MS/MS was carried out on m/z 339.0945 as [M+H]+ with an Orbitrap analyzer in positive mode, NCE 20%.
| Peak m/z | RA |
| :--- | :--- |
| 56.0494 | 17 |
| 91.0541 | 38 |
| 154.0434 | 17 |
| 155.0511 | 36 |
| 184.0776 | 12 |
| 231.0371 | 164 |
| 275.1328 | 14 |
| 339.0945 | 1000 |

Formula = C14H18N4O2S2
Groups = sulfonamide; benzene ring
Name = N,3-dimethyl-N-(1-phenylmethanesulfonylazetidin-3-yl)-1,2,4-thiadiazol-5-amine
Smiles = Cc1nsc(N(C)C2CN(S(=O)(=O)Cc3ccccc3)C2)n1
